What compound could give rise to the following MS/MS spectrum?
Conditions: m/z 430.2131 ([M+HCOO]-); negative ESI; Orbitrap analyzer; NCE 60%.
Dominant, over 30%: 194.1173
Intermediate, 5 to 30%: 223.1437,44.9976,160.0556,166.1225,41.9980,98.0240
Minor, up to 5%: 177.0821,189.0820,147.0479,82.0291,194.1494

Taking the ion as [M+HCOO]-, the neutral mass is 430.2131 - 44.9982 = 385.2149 Da.
27 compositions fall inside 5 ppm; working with C22H28FN3O2 (-4.3 ppm; RDBE 10).
Going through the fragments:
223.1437 C12H19N2O2-, loss of C11H10FNO2
194.1173 C11H16NO2-, loss of C12H13FN2O2
189.0820 C11H10FN2-, loss of C12H19NO4
177.0821 C10H10FN2-, loss of C13H19NO4
166.1225 C10H16NO-, loss of C13H13FN2O3
160.0556 C10H7FN-, loss of C13H22N2O4
98.0240 C4H4NO2-, loss of C19H25FN2O2
41.9980 CNO-, loss of C22H29FN2O3; cyanate
Rough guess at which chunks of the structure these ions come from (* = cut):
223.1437 *N1CC(C(=O)NC2CCCCCC2)CC1=O
194.1173 *C(=O)CC(*)C(=O)NC1CCCCCC1
189.0820 *CN(*)CCc1c[nH]c2ccc(F)cc12
177.0821 *N(*)CCc1c[nH]c2ccc(F)cc12
The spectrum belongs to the C22H28FN3O2 compound O=C(NC1CCCCCC1)C1CC(=O)N(CCc2c[nH]c3ccc(F)cc23)C1.
Stereochemistry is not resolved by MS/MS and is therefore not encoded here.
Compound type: Indoles
